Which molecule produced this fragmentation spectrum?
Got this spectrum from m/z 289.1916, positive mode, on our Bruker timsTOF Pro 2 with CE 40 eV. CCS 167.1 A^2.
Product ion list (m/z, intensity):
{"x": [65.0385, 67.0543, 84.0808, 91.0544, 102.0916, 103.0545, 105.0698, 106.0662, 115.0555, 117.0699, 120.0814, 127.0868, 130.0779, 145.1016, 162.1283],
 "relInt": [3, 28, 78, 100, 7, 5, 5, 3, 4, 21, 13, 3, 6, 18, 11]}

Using [M+H]+, the arithmetic 289.1916 - 1.0073 gives 288.1843 Da for M.
Searched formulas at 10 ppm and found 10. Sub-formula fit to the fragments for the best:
C10H24N8S -0.5 ppm, 75%
C17H24N2O2 +1.9 ppm, 98%
C14H25FN2O3 -2.1 ppm, 41%
C10H21FN8O +7.2 ppm, 91%
The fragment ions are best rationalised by C17H24N2O2 (delta +1.9 ppm, RDBE 7).
Top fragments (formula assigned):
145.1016 C11H13+, loss of C6H12N2O2
117.0699 C9H9+, loss of C8H16N2O2
91.0544 C7H7+, loss of C10H18N2O2; benzyl/tropylium
84.0808 C5H10N+, loss of C12H15NO2
67.0543 C5H7+, loss of C12H18N2O2
Suggested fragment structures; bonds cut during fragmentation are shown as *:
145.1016 *C(Cc1ccccc1)C1CC1
91.0544 *Cc1ccccc1
Assigned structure C1CC(O)(CNC(=O)NC(Cc2ccccc2)C2CC2)C1; molecular formula C17H24N2O2.
